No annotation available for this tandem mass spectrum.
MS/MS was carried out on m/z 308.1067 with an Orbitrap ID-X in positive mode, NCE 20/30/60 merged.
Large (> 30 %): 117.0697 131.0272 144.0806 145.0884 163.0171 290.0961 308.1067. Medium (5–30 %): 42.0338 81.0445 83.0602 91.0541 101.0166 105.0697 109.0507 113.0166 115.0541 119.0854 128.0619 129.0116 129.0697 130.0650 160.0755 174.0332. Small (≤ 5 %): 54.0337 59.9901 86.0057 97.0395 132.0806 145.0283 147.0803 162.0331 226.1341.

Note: [M+H]+ assumed; M = 308.1067 - 1.0073 = 307.0994 Da.
Mass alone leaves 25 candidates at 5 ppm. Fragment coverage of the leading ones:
C12H11F2N7O +0.4 ppm, 85%
C22H13NO -0.9 ppm, 71%
C14H17N3O3S +1.2 ppm, 99%
C11H18FN3O4S -2.5 ppm, 75%
C8H18N7O2PS +4.5 ppm, 73%
Since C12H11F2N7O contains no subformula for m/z 129.0116, and C14H17N3O3S yields C4H5N2OS+, the latter is preferred.
Top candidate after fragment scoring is C14H17N3O3S at +1.2 ppm with RDBE 8.
Explaining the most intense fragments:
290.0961 C14H16N3O2S+, loss of water (H2O)
174.0332 C5H8N3O2S+, loss of C9H10O
145.0884 C10H11N+, loss of C4H7N2O3S
144.0806 C10H10N+, loss of C4H8N2O3S
129.0697 C10H9+, loss of C4H9N3O3S
117.0697 C9H9+, loss of C5H9N3O3S
42.0338 C2H4N+, loss of C12H14N2O3S
Candidate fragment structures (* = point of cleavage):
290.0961 *Cc1ccccc1CC(*)CNS(=O)(=O)c1cn(C)cn1
174.0332 *CNS(=O)(=O)c1cn(C)cn1
The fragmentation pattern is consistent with Cn1cnc(S(=O)(=O)NCC2Cc3ccccc3CO2)c1, formula C14H17N3O3S.
